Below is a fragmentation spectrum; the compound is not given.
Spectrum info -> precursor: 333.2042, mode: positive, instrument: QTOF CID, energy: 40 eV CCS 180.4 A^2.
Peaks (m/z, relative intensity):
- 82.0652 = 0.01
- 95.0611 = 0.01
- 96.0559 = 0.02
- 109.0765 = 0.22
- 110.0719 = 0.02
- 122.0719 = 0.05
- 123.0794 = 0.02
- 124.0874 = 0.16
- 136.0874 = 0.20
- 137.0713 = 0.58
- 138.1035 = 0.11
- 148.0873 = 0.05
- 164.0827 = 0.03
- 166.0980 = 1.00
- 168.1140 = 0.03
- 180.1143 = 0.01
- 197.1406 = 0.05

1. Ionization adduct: [M+H]+
2. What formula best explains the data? C16H24N6O2
3. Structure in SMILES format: Cc1cc(CC(=O)N(C)CC2OCCC2c2nc(C)n[nH]2)n(C)n1
